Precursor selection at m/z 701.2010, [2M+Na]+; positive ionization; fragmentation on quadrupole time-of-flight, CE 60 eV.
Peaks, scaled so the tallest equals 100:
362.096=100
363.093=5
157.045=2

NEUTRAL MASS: 339.1053
FORMULA: C15H18FN3O3S
SMILES: Cc1nnc(CC2CCC(NS(=O)(=O)c3ccccc3F)C2)o1
